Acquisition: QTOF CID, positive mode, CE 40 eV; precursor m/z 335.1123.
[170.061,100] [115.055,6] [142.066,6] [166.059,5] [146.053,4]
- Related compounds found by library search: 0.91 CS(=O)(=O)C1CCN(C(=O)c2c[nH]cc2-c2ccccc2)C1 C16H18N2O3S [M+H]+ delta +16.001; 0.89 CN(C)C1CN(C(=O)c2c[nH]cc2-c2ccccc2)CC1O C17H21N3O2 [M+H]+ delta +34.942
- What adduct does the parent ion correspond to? [M+H]+
- Formula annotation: C16H13F3N4O
- Formula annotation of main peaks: 170.061 C11H8NO+; 166.059 C5H7F3N3+; 146.053 C5H6F2N3+; 142.066 C10H8N+
- SMILES: FC(F)(F)c1n[nH]c(NC(=O)Cc2cnc3ccccc3c2)c1C
- Name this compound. N-[4-methyl-3-(trifluoromethyl)-1H-pyrazol-5-yl]-2-(quinolin-3-yl)acetamide
